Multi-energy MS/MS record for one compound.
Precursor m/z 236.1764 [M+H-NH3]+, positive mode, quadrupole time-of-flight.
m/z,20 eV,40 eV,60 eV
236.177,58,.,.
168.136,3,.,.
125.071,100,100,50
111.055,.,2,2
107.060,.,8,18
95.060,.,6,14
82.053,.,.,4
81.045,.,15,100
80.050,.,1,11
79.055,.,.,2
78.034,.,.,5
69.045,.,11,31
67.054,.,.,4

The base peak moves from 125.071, C6H9N2O+, at the lowest energy to 81.045, C4H5N2+, at the highest.
fragments	125.071 C6H9N2O+, 107.060 C6H7N2+, 95.060 C5H7N2+, 81.045 C4H5N2+, 80.050 C5H6N+, 69.045 C3H5N2+
formula	C13H24N4O
smiles	NC1CCCCCN(CC(O)Cn2cccn2)C1
name	1-(3-aminoazocan-1-yl)-3-(1H-pyrazol-1-yl)propan-2-ol
